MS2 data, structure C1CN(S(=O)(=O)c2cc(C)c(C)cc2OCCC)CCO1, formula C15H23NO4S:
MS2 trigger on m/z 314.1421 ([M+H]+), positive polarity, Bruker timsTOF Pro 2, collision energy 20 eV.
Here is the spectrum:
88.0758:21%
153.0373:10%
165.0376:7%
169.0325:100%
185.0276:7%
227.0740:14%
272.0958:27%
314.1423:23%
